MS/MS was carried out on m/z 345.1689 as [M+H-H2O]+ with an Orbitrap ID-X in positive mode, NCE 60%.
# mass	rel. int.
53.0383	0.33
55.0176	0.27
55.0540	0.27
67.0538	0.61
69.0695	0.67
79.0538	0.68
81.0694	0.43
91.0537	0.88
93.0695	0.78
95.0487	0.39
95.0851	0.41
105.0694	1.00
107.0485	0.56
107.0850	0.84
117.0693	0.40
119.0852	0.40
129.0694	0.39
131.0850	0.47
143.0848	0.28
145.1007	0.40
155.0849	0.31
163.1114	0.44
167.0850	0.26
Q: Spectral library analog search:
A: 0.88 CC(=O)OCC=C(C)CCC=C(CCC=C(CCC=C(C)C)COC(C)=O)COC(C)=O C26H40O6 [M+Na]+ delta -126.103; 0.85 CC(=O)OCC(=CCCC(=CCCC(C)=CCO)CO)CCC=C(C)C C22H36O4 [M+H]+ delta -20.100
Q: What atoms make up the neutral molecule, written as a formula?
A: C20H26O6
Q: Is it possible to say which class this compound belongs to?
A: Lipids and lipid-like molecules > Prenol lipids
Q: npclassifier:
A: Terpenoids / Diterpenoids / Secokaurane diterpenoids
Q: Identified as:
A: Nodosin
Q: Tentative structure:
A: C=C1C(=O)C23CC1CC(O)C2C12COC(O)C1C(C)(C)CCC2OC3=O
Q: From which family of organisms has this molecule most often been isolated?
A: Lamiaceae
